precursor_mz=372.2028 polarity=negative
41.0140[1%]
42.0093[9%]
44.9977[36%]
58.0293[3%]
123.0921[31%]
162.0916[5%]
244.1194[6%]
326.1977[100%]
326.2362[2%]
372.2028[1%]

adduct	[M+HCOO]-
formula	C18H25N5O
fragments	326.1977 C18H24N5O-; 244.1194 C12H14N5O-; 162.0916 C10H12NO-
smiles	O=C(CCCc1ccccc1)NCc1nnnn1C1CCCCC1
instrument	Orbitrap ID-X
collision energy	stepped or merged NCE 15/20/60
